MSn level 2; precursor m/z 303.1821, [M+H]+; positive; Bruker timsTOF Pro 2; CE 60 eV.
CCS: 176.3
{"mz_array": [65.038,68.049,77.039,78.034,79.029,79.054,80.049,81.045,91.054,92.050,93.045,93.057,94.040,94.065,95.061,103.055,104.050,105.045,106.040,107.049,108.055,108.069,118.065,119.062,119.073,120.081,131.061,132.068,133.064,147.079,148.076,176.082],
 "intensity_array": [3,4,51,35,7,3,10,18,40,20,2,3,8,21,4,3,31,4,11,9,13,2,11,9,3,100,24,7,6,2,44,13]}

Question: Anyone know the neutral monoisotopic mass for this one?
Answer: 302.1743
Question: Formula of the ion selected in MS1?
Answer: C16H23N4O2+
Question: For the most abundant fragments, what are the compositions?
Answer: 120.081 C8H10N+, 91.054 C7H7+, 77.039 C6H5+
Question: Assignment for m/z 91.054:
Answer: C7H7+
Question: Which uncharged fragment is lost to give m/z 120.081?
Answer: C8H13N3O2
Question: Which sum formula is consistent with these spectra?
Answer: C16H22N4O2
Question: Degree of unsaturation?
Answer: 8
Question: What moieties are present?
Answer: amide; aniline nitrogen; pyrrolidine
Question: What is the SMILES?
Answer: O=C(c1ccc(N2CCCC2)nn1)N1CCC2(CCOC2)C1
Question: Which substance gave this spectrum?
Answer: 7-[6-(pyrrolidin-1-yl)pyridazine-3-carbonyl]-2-oxa-7-azaspiro[4.4]nonane
